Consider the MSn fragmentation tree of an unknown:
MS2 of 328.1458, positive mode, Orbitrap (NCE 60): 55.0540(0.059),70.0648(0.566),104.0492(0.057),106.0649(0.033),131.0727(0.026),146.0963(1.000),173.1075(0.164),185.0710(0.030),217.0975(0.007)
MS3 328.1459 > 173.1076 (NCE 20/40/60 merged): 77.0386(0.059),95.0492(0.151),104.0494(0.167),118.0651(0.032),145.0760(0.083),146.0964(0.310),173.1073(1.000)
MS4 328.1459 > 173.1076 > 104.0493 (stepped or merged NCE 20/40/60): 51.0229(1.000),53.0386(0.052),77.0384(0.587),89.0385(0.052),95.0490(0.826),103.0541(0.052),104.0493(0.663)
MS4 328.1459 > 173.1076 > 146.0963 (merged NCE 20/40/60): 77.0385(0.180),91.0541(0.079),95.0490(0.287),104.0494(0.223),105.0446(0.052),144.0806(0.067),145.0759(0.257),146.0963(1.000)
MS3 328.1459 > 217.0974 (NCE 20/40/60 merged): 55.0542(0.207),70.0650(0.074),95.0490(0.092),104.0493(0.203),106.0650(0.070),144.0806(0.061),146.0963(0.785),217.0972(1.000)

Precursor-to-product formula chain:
C18H19FN3O2+ -(C7H6FNO2)-> C11H13N2+ -(C4H7N)-> C7H6N+
C18H19FN3O2+ -(C7H6FNO2)-> C11H13N2+ -(CHN)-> C10H12N+
C18H19FN3O2+ -(C6H6FN)-> C12H13N2O2+
ADDUCT: [M+H]+
FORMULA: C18H18FN3O2
SMILES: C(=O)(Nc1cccc(F)c1)NC1CCCN(c2ccccc2)C1=O
